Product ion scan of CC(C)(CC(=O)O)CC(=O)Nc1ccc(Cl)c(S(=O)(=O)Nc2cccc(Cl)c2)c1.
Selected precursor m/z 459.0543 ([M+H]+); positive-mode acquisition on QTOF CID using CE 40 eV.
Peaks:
Ion m/z | 83.0497 | 115.0759 | 126.0113 | 127.0189 | 142.0060 | 143.0710 | 223.0762 | 250.0640 | 279.0093 | 377.0829 | 413.0503
relative abundance | 19 | 5 | 9 | 100 | 10 | 3 | 3 | 16 | 3 | 3 | 4
CCS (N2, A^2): 200.7
